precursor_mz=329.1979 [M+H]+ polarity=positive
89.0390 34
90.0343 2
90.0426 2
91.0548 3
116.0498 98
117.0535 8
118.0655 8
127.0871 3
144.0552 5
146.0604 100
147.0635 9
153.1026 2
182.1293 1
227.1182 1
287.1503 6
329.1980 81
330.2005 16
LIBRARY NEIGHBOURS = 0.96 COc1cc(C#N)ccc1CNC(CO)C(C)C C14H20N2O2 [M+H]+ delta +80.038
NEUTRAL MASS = 328.1899
CANDIDATE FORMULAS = C18H24N4O2 (+2.1 ppm), C13H25ClN8 (+4.7 ppm), C15H28N4O2S (-8.1 ppm), C13H22F2N8 (-8.9 ppm); 29 CHNOPSFCl formulas within 10 ppm
FORMULA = C18H24N4O2
FRAGMENTS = 287.1503 C15H19N4O2+; 146.0604 C9H8NO+; 118.0655 C8H8N+; 116.0498 C8H6N+; 89.0390 C7H5+
DIAGNOSTIC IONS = 91.0548 = benzyl/tropylium
RDBE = 9
GROUPS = methoxy, tertiary amine, nitrile, urea, benzene ring, piperidine
SMILES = COc1ccc(C#N)cc1CN1CCC2C(C1)NC(=O)N2C(C)C
INSTRUMENT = Bruker timsTOF Pro 2
COLLISION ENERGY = 20/40/60 eV combined
CCS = 186.4
